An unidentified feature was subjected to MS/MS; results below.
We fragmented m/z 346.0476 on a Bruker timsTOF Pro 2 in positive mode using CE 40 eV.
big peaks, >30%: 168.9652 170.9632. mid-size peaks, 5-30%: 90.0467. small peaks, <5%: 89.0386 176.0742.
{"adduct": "[M+H]+", "neutral_mass": "345.0398", "precursor_ion": "C14H21BrNO2S+", "formula": "C14H20BrNO2S", "smiles": "CCCN(Cc1ccccc1Br)C1CCS(=O)(=O)C1", "name": "3-{[(2-bromophenyl)methyl](propyl)amino}-1lambda6-thiolane-1,1-dione"}
